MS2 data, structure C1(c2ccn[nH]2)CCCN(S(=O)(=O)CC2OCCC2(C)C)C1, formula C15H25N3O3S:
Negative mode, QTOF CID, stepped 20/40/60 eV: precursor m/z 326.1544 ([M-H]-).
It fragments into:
n           mass/charge abundance
1           81.0461     10
2           121.0766    5
3           148.0879    4
4           150.1034    100
5           157.0330    3
6           192.0701    6
7           308.1437    18
8           326.1550    68
Collision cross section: 172.6
